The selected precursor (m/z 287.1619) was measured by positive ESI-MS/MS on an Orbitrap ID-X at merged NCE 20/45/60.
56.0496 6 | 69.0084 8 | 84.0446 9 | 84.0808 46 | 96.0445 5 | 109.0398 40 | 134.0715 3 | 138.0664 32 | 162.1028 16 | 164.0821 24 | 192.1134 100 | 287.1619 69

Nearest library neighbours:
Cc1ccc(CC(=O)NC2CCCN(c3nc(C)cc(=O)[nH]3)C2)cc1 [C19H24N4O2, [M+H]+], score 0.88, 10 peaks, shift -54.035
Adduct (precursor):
[M+H]+
Monoisotopic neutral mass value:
286.1542
State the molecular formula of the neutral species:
C14H18N6O
Fragment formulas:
192.1134 C10H14N3O+, 164.0821 C8H10N3O+, 138.0664 C6H8N3O+, 109.0398 C5H5N2O+, 84.0808 C5H10N+
Structure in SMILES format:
Cc1cc(=O)[nH]c(N2CCCC(Nc3cnccn3)C2)n1
